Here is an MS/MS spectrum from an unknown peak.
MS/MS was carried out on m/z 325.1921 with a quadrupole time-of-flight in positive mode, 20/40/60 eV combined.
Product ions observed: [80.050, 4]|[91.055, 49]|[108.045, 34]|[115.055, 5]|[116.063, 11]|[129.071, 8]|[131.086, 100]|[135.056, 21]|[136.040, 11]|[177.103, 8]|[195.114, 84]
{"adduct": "[M+H]+", "formula": "C20H24N2O2", "groups": "amide; phenol; benzene ring; pyridine", "smiles": "CCCN(C(=O)c1cc(C)cc(O)n1)C1CCc2ccccc2C1"}
